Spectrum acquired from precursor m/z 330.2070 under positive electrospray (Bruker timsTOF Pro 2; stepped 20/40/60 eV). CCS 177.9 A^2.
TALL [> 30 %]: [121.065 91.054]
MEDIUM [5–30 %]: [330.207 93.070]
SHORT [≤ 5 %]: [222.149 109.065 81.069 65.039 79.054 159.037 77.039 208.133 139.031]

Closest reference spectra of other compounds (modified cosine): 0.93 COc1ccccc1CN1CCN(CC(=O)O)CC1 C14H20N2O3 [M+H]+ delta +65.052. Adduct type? [M+H]+. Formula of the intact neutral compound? C20H27NO3. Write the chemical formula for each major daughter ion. 121.065 C8H9O+, 93.070 C7H9+, 91.054 C7H7+. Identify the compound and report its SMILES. COc1ccccc1CN(CC1CCCO1)C(=O)C1C2CCCC21.
